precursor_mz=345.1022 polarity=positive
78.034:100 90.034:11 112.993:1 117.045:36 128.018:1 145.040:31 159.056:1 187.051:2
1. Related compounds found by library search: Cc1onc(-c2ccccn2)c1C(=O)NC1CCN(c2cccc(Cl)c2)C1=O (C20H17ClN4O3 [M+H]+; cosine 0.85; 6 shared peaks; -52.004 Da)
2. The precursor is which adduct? [M+H]+
3. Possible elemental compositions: C16H16N4O3S (+1.8 ppm), C13H14F6N2O2 (-3.0 ppm), C14H21N2O4PS (-3.0 ppm), C13H20ClF3N2OS (+3.6 ppm), C9H21N4O6PS (+8.7 ppm); 94 CHNOPSFCl formulas within 10 ppm
4. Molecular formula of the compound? C16H16N4O3S
5. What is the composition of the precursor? C16H17N4O3S+
6. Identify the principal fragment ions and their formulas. 145.040 C8H5N2O+, 117.045 C7H5N2+, 78.034 C5H4N+
7. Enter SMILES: COc1cc(CN(C)C(=O)c2c(-c3ccccn3)noc2C)sn1
8. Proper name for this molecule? N-[(3-methoxy-1,2-thiazol-5-yl)methyl]-N,5-dimethyl-3-(pyridin-2-yl)-1,2-oxazole-4-carboxamide
9. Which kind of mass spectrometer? Bruker timsTOF Pro 2
10. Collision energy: 60 eV
11. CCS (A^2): 175.8
